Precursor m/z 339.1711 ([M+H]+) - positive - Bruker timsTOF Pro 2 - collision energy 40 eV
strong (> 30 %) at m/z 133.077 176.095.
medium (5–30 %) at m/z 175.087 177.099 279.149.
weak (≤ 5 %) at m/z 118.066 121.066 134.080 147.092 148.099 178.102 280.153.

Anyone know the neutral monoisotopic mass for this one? 338.1630. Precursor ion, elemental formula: C20H23N2O3+. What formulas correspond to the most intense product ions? 279.149 C18H19N2O+, 176.095 C10H12N2O+, 175.087 C10H11N2O+, 147.092 C9H11N2+, 133.077 C8H9N2+. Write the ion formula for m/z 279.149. C18H19N2O+. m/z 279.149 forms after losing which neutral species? C2H4O2. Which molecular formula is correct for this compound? C20H22N2O3. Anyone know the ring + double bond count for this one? 11. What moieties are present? ester; lactam; methoxy; aniline nitrogen; benzene ring. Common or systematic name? methyl 2-[(1-methyl-2-oxo-1,2,3,4-tetrahydroquinolin-6-yl)amino]-3-phenylpropanoate. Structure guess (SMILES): COC(=O)C(Cc1ccccc1)Nc1ccc2c(c1)CCC(=O)N2C.
